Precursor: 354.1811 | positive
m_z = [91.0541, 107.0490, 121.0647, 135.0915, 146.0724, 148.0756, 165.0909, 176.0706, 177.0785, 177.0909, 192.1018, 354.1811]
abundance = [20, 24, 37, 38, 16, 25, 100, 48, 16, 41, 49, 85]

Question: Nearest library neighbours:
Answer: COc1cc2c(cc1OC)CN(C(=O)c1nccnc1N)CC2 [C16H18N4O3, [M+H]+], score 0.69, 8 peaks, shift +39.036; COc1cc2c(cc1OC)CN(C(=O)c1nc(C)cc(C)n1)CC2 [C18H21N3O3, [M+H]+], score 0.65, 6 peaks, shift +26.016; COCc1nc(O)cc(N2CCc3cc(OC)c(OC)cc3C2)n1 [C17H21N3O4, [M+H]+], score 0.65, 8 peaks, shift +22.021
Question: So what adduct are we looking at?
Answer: [M+H]+
Question: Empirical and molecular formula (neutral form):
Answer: C20H23N3O3
Question: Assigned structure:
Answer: COc1cc2c(cc1OC)CN(C(=O)c1cc3c(nn1)CCCC3)CC2
Question: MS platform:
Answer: Orbitrap ID-X, MSn scans merged into one pseudo-MS2
Question: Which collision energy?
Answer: merged NCE 20/40/45/60
